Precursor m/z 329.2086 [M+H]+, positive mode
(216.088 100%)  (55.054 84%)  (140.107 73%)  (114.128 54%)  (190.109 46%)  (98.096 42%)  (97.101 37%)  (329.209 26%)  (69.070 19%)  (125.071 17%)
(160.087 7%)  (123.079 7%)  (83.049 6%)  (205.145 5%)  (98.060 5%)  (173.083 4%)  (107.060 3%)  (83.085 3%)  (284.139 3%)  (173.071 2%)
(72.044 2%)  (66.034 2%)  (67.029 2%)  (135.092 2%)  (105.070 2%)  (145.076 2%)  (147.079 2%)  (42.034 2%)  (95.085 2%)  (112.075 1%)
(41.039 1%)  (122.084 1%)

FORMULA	C17H24N6O
SMILES	Cc1cc(C)nc(-n2nccc2NC(=O)N2CC(C)CC2(C)C)n1
INSTRUMENT	Orbitrap ID-X
COLLISION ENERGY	stepped or merged NCE 20/30/60
